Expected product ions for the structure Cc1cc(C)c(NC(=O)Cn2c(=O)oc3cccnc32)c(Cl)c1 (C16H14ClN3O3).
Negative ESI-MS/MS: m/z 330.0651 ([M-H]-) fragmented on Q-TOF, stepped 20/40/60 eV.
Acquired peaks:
94.0303[4]
119.0248[20]
121.0404[56]
135.0199[41]
149.0356[100]
287.0593[12]
330.0654[16]
